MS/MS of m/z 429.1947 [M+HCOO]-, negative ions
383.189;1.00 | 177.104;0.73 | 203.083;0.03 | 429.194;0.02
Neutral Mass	384.1962
Candidate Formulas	C21H25FN4O2 (+0.9 ppm), C14H33N4O4PS (+1.3 ppm), C20H29FO6 (+4.4 ppm), C17H21FN10 (+7.9 ppm); 68 CHNOPSFCl formulas within 10 ppm
Formula	C21H25FN4O2
Fragments	383.189 C21H24FN4O2-, 203.083 C11H11N2O2-, 177.104 C10H13N2O-
Smiles	CC(NC(=O)NC1CCN(c2ccccc2F)C1)C(=O)NCc1ccccc1
Instrument	Bruker timsTOF Pro 2
Collision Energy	20 eV
Ccs	205.5
